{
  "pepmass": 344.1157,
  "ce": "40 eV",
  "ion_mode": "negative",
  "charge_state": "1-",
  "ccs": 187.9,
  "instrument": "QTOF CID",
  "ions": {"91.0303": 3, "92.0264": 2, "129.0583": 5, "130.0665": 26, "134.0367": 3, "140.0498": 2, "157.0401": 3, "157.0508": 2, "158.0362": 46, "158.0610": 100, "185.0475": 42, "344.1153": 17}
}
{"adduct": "[M-H]-", "neutral_mass": "345.1226", "formula": "C19H15N5O2", "precursor_ion": "C19H14N5O2-", "smiles": "c1cc(-n2cccn2)ncc1NC(=O)c1ccc(-c2ccco2)nc1C"}
